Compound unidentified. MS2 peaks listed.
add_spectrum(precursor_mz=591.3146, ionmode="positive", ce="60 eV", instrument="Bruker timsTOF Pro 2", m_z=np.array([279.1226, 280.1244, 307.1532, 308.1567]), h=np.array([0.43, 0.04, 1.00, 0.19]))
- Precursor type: [2M+Na]+
- Which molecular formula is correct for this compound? C16H20N4O
- Structure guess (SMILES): Cc1nc(NC(=O)Cc2ccc(C3CCC3)cc2)nn1C
